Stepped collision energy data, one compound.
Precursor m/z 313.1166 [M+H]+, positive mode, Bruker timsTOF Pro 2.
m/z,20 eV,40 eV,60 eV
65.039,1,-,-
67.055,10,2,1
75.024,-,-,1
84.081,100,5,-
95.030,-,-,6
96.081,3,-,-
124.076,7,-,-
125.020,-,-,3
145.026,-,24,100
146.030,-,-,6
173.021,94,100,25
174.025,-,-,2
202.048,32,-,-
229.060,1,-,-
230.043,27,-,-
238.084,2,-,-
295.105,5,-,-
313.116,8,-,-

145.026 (C7H4F3+) becomes the base peak at high energy, while 84.081 (C5H10N+) holds that role at low energy.
FRAGMENTS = 230.043 C10H7F3NO2+, 202.048 C9H7F3NO+, 173.021 C8H4F3O+, 145.026 C7H4F3+, 84.081 C5H10N+
FORMULA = C15H15F3N2O2
SMILES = O=C(NCC(=O)N1CC2(CC2)C1)c1ccccc1C(F)(F)F
